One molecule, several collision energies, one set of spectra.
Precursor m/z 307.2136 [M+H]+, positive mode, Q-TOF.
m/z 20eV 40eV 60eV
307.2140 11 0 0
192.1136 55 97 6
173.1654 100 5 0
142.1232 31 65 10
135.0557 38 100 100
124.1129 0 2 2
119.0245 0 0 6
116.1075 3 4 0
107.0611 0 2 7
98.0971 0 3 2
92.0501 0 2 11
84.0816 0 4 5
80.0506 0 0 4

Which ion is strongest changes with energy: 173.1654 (C9H21N2O+) at the low end, 135.0557 (C7H7N2O+) at the high end.
{"fragments": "192.1136 C10H14N3O+; 173.1654 C9H21N2O+; 142.1232 C8H16NO+; 135.0557 C7H7N2O+; 92.0501 C6H6N+", "formula": "C16H26N4O2", "smiles": "Cc1cnccc1NC(=O)N(C)CCN1CC(C)OC(C)C1"}
